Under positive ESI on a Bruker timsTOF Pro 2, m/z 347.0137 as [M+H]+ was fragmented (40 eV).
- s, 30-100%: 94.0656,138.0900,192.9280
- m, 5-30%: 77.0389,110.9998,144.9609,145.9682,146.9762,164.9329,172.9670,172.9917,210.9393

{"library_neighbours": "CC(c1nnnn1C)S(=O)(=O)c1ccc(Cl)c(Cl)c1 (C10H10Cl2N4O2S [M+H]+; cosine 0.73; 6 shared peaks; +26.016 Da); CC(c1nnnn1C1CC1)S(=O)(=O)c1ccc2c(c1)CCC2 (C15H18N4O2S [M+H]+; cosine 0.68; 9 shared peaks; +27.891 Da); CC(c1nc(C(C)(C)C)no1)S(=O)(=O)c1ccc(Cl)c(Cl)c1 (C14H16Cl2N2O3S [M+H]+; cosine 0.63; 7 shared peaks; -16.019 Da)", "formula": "C12H12Cl2N4O2S", "fragments": "192.9280 C6H3Cl2OS+, 164.9329 C5H3Cl2S+, 144.9609 C6H3Cl2+, 110.9998 C6H4Cl+, 77.0389 C6H5+", "smiles": "CC(c1nnnn1C1CC1)S(=O)(=O)c1ccc(Cl)c(Cl)c1"}
